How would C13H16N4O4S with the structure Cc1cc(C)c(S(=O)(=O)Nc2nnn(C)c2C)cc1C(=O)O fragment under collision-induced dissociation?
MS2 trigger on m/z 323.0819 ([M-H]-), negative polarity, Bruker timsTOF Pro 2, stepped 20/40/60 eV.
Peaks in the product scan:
[105.0709] 0.03
[111.0674] 0.03
[148.0534] 0.08
[149.0609] 0.50
[168.0239] 0.05
[169.0330] 0.26
[175.0301] 0.05
[213.0229] 1.00
[323.0829] 0.19
Collision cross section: 164.7
